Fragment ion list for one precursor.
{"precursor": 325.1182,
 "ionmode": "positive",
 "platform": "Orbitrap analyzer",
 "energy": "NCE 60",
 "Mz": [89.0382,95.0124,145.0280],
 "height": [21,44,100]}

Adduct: [M+H]+
Formula: C18H16N2O4
Smiles: O=C(c1ccco1)N1CCN(C(=O)c2cc3ccccc3o2)CC1
Name: 1-(1-benzofuran-2-ylcarbonyl)-4-(2-furoyl)piperazine
